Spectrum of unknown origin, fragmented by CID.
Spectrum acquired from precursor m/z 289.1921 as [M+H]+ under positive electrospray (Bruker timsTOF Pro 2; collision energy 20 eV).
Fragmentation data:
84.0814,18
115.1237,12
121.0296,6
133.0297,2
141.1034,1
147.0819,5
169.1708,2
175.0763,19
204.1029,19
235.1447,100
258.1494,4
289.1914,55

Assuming [M+H]+, what neutral mass results? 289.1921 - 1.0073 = 288.1848 Da.
Mass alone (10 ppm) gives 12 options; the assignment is C17H24N2O2, error +3.6 ppm, RDBE 7.
Diagnostic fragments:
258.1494 C16H20NO2+, loss of methylamine (CH5N)
235.1447 C13H19N2O2+, loss of C4H6
204.1029 C12H14NO2+, loss of C5H11N
175.0763 C11H11O2+, loss of C6H14N2
147.0819 C10H11O+, loss of C7H14N2O
121.0296 C7H5O2+, loss of C10H20N2
115.1237 C6H15N2+, loss of C11H10O2
84.0814 C5H10N+, loss of C12H15NO2; tetrahydropyridinium (piperidine type)
Likely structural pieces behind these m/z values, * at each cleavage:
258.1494 *C1CCCN(C(=O)c2ccccc2OCC2CC2)C1
235.1447 *Oc1ccccc1C(=O)N1CCCC(NC)C1
175.0763 *C(=O)c1ccccc1OCC1CC1
147.0819 *c1ccccc1OCC1CC1
It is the C17H24N2O2 compound drawn as CNC1CCCN(C(=O)c2ccccc2OCC2CC2)C1.
